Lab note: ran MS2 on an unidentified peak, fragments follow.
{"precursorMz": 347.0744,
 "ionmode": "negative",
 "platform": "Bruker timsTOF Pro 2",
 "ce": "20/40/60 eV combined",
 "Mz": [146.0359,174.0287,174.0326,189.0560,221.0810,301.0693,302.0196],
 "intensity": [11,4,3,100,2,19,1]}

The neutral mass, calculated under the [M+HCOO]- assumption, is 347.0744 - 44.9982 = 302.0762 Da.
Accurate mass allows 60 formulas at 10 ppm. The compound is C14H13F3O4 (-1.3 ppm, 7 rings plus double bonds).
Assign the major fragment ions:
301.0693 C14H12F3O4-, loss of formic acid from the adduct (CH2O2)
189.0560 C11H9O3-, loss of C4H5F3O3
Fragment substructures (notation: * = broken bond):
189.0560 *Oc1ccc2c(CC)cc(=O)oc2c1
The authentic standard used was 4-ethyl-7-(3,3,3-trifluoro-2-hydroxypropoxy)-2H-chromen-2-one, C14H13F3O4, SMILES CCc1cc(=O)oc2cc(OCC(O)C(F)(F)F)ccc12.
